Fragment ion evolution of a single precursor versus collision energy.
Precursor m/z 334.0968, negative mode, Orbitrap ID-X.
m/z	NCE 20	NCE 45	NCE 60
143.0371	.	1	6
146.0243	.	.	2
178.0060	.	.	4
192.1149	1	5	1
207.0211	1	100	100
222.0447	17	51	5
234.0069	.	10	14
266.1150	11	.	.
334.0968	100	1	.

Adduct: [M-H]-
Formula: C16H18ClN3O3
Smiles: COc1ccc(Cl)cc1-c1cc(NC(=O)CC2CCOC2)n[nH]1
